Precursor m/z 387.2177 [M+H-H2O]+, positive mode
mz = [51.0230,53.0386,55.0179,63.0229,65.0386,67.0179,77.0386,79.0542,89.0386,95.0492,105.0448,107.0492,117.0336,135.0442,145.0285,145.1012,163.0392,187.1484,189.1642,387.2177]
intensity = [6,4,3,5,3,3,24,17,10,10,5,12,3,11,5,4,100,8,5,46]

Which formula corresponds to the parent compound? C23H32O6
Unsaturation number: 8
NP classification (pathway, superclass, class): Terpenoids > Sesquiterpenoids > Drimane sesquiterpenoids
Which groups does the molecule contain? carboxylic acid, ester, alcohol
What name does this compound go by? Ustusoic acid A
Report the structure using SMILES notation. C12C(OC(=O)C=CC=CC=CC)C=C(CO)C(O)(C(=O)O)C1(C)CCCC2(C)C
Source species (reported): Aspergillus ustus
Instrument: Orbitrap ID-X, MSn scans merged into one pseudo-MS2
Collision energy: merged NCE 20/40/45/60
